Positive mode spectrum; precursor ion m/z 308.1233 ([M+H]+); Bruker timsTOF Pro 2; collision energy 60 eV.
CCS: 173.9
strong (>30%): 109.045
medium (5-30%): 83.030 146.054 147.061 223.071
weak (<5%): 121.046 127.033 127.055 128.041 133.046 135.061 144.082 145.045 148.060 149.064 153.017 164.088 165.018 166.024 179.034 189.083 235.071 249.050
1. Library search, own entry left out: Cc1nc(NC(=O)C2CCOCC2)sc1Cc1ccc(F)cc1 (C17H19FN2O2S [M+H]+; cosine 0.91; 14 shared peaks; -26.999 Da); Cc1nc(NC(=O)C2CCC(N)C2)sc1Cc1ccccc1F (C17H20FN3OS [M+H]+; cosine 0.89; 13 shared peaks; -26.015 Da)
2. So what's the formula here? C15H18FN3OS
3. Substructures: amide; primary amine; benzene ring; thiazole; aryl fluoride
4. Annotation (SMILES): Cc1nc(NC(=O)C(C)CN)sc1Cc1ccc(F)cc1
